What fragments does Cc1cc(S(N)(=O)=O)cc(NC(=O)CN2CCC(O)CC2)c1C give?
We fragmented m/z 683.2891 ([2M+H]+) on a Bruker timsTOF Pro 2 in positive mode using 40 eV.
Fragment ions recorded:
114.092  6 <C6H12NO+>
254.096  14 <C11H16N3O2S+>
342.148  100 <C15H24N3O4S+>
Ion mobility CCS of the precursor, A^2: 251.6
